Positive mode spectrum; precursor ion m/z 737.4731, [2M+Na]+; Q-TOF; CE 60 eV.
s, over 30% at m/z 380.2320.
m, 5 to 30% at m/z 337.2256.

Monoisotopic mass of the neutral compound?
357.2416
Which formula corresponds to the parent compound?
C21H31N3O2
Structure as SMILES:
CC(C)(C)c1ccc(C2CCN(C(=O)C3CCCN3C(N)=O)CC2)cc1
